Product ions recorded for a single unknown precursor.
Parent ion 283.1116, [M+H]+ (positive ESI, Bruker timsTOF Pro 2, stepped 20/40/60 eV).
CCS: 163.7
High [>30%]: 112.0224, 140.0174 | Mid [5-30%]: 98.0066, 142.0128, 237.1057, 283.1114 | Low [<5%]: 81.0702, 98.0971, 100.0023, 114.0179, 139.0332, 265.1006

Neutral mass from [M+H]+: 283.1116 - 1.0073 = 282.1043 Da.
Against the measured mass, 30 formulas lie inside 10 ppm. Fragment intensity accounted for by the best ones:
C13H18N2O3S +1.8 ppm, 97%
C10H19FN2O4S -2.2 ppm, 96%
C8H13F3N6O2 -3.1 ppm, 69%
C7H19N6O2PS +5.5 ppm, 97%
Coverage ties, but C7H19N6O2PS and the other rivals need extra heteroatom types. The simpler C13H18N2O3S is right (+1.8 ppm; RDBE 6).
With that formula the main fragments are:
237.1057 C12H17N2OS+, loss of formic acid (or H2O + CO) (CH2O2)
140.0174 C6H6NOS+, loss of C7H13NO2
112.0224 C5H6NS+, loss of C8H13NO3
98.0971 C6H12N+, loss of C7H7NO3S
98.0066 C4H4NS+, loss of C9H15NO3
Compound: O=C(CCc1nccs1)NC1(C(=O)O)CCCCC1; Formula: C13H18N2O3S
